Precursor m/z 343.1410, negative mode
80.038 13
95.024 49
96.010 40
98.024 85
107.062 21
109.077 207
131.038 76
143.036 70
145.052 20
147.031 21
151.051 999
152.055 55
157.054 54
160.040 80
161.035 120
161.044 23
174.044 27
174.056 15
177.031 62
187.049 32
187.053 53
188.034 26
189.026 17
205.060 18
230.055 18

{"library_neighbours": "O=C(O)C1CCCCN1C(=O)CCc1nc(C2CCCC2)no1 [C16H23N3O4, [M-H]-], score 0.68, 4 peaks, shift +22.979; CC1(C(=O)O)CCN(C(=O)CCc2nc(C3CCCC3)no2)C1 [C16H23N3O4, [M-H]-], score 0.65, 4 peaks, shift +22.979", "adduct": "[M-H]-", "formula": "C17H20N4O4", "smiles": "n1oc(CCC(=O)Nc2cc([N+](=O)[O-])ccc2C)nc1C1CCCC1", "instrument": "Bruker timsTOF Pro 2", "collision_energy": "60 eV", "ccs": "191.0"}
